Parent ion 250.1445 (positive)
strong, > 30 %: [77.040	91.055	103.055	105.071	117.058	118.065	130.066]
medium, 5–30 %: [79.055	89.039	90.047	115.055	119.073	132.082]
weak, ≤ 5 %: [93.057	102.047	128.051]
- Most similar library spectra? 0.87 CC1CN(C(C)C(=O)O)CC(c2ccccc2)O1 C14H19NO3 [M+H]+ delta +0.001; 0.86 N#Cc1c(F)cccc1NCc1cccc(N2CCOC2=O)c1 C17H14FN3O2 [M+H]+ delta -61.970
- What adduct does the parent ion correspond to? [M+H]+
- Candidate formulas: C11H20FNO4 (-1.7 ppm), C14H19NO3 (+2.9 ppm), C7H16FN7O2 (+9.1 ppm); 8 CHNOPSFCl formulas within 10 ppm
- Proposed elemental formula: C14H19NO3
- Main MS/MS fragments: 130.066 C9H8N+; 118.065 C8H8N+; 117.058 C8H7N+; 105.071 C8H9+; 103.055 C8H7+; 91.055 C7H7+; 79.055 C6H7+; 77.040 C6H5+
- Do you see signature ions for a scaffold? 91.055 = benzyl/tropylium, 77.040 = phenyl
- Canonical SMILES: CC1(C)COC(c2ccccc2)CN1CC(=O)O
- MS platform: Bruker timsTOF Pro 2
- Collision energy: 60 eV
- Collision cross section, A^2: 158.2
